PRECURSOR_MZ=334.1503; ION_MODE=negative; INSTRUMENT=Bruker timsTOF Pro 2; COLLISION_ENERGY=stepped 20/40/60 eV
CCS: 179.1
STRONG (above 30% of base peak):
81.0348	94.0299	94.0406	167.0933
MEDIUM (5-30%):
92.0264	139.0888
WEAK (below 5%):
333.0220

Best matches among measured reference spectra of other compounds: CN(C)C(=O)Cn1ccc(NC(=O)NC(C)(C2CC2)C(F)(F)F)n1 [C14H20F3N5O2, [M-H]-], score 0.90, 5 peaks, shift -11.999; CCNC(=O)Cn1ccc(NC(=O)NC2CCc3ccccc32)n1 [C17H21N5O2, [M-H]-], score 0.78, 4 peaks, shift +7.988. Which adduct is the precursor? [M-H]-. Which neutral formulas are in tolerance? C13H20F3N5O2 (+2.0 ppm), C12H25ClF3N3O2 (-3.5 ppm), C16H27F2NS2 (+6.8 ppm), C19H18FN5 (+8.8 ppm); 33 CHNOPSFCl formulas within 10 ppm. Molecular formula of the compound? C13H20F3N5O2. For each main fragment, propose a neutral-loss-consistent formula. 167.0933 C7H11N4O-; 94.0406 C4H4N3-; 94.0299 C5H4NO-; 81.0348 C5H5O-. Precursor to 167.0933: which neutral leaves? C6H8F3NO. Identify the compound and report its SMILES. CCC(C)(NC(=O)Nc1ccn(CC(=O)N(C)C)n1)C(F)(F)F.
